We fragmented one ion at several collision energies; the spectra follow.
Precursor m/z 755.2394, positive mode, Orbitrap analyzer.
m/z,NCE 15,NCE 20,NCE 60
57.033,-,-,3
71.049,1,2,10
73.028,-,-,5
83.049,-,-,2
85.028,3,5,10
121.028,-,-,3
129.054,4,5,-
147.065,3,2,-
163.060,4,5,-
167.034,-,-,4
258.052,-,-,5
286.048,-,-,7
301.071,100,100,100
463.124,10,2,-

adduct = [M+H]+
fragments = 463.124 C22H23O11+; 301.071 C16H13O6+
formula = C34H42O19
smiles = COc1cc(O)c2c(=O)c(OC3OC(COC4OC(C)C(O)C(OC5OC(C)C(O)C(O)C5O)C4O)C(O)C(O)C3O)c(-c3ccc(O)cc3)oc2c1
name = Catharticin
